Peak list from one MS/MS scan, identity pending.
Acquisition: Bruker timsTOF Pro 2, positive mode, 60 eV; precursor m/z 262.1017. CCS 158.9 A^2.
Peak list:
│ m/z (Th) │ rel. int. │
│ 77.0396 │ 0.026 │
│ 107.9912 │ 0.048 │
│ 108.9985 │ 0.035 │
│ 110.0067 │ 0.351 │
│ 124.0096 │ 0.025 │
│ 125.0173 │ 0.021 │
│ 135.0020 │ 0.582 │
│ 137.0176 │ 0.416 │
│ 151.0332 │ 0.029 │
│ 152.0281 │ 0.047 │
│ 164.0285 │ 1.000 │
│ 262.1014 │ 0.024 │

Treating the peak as [M+H]+ leaves a neutral of 262.1017 - 1.0073 = 261.0944 Da.
Mass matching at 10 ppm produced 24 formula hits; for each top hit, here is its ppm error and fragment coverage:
C7H14F3N3O4 +3.0 ppm, 61%
C13H15N3OS +3.2 ppm, 99%
C12H17ClFNO2 +4.7 ppm, 82%
C11H17FNO3P +5.4 ppm, 44%
C10H13F2N3O3 +7.4 ppm, 41%
Fragments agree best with C13H15N3OS, which has 8 rings plus double bonds and a +3.2 ppm error.
Proposed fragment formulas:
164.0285 C7H6N3S+, loss of C6H10O
152.0281 C6H6N3S+, loss of C7H10O
137.0176 C6H5N2S+, loss of C7H11NO
135.0020 C6H3N2S+, loss of C7H13NO
Interpreted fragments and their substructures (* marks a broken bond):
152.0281 *N(*)c1ncnc2sccc12
137.0176 *c1ncnc2sccc12
135.0020 *c1ncnc2sccc12
Hence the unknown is c12ccsc1ncnc2N1CCC2(CCOC2)C1, corresponding to C13H15N3OS.
